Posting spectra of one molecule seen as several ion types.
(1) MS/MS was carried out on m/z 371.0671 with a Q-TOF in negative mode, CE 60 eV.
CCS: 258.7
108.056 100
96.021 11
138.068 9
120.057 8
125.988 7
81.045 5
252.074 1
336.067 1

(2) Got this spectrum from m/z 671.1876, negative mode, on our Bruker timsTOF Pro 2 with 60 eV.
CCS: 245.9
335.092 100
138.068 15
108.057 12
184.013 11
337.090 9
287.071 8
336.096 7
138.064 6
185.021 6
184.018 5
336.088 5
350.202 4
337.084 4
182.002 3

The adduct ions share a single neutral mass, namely 336.0977 from 371.0671 as [M+Cl]-, 336.0974 from 671.1876 as [2M-H]-.
{"formula": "C15H17ClN4O3", "fragments": "from the [2M-H]- precursor, 335.092 C15H16ClN4O3-, 182.002 C8H5ClNO2-, 108.057 C5H6N3-", "smiles": "COc1ccc(C(=O)NCC2CCOC2c2ncn[nH]2)cc1Cl"}
